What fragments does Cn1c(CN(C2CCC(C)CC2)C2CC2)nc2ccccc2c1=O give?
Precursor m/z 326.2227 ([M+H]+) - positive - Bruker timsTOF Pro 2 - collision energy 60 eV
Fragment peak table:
n	m/z	RelativeIntensity [%]
1	174.079	14
2	166.159	14
3	161.072	100
4	159.056	24
5	146.061	30
6	145.076	5
7	144.045	16
8	143.061	6
9	132.045	43
10	131.061	6
11	130.029	19
12	120.045	63
13	117.057	7
14	116.050	12
15	110.097	12
16	104.050	15
17	97.102	54
18	92.050	22
19	77.039	5
20	70.066	20
CCS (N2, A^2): 183.3
